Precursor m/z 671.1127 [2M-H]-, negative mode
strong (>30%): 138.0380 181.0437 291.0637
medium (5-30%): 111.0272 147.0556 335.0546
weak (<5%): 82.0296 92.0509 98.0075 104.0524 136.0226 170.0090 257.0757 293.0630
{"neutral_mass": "336.0602", "formula": "C15H16N2O3S2", "precursor_ion": "C30H31N4O6S4-", "rdbe": "9", "groups": "carboxylic acid; lactam; thiophene; thiazole", "smiles": "O=C(O)C1CCC(=O)N(CCc2cccs2)C1c1cscn1", "instrument": "Bruker timsTOF Pro 2", "collision_energy": "60 eV", "ccs": "249.7"}
